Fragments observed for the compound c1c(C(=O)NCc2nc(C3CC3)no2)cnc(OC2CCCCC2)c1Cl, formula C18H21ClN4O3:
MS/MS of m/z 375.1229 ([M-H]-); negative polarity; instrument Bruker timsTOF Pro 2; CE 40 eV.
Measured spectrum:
* 97.0046/4
* 119.0016/2
* 126.9833/2
* 127.9911/5 C5H3ClNO-
* 147.0204/7 C7H3N2O2-
* 154.9783/6
* 180.9813/18 C7H2ClN2O2-
* 181.9889/100 C7H3ClN2O2-
* 253.0748/3 C12H14ClN2O2-
* 265.0744/7 C13H14ClN2O2-
* 308.0805/2
CCS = 204.7
